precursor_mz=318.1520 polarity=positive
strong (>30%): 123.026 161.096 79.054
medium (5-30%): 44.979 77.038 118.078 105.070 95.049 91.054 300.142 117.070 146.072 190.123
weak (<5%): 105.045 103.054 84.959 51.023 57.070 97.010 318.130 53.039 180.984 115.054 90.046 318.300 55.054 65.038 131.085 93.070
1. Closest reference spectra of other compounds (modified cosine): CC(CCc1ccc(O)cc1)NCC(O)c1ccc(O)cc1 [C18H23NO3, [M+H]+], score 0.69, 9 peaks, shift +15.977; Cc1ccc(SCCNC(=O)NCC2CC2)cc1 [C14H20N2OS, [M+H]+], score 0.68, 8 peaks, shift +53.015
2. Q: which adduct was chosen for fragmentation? [M+H]+
3. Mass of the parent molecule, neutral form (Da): 317.1449
4. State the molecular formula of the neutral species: C18H23NO2S
5. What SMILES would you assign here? CC(C)(C)c1ccc(C(=O)NCCC(O)c2cccs2)cc1
6. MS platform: Orbitrap ID-X, MSn scans merged into one pseudo-MS2
7. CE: NCE 20/40/45/60 merged
